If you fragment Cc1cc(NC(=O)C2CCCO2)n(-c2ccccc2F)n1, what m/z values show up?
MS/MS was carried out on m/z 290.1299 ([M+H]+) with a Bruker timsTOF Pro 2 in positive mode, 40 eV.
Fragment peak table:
m/z,relative abundance,assignment
71.0487,6.0,C4H7O+
110.0403,2.7,
111.0479,2.2,
124.0561,19.5,
131.0605,3.7,
145.0763,5.9,
148.0555,2.8,
151.0668,18.5,
152.0653,5.5,
165.0825,5.6,
175.0671,4.3,C10H8FN2+
192.0936,100.0,C10H11FN3+
218.0730,10.0,C11H9FN3O+
Ion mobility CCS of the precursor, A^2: 163.3
